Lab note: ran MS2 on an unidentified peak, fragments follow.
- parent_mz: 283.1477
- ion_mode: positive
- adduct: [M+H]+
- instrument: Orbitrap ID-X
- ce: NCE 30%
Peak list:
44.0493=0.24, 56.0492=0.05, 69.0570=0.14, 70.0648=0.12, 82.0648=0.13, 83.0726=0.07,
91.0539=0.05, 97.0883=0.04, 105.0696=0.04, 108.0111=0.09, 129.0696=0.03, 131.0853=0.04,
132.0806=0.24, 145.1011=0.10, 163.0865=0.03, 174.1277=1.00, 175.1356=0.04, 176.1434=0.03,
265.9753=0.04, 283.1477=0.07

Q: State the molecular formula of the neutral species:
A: C14H22N2O2S
Q: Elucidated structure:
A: CN(C)S(=O)(=O)N1CCC(Cc2ccccc2)CC1
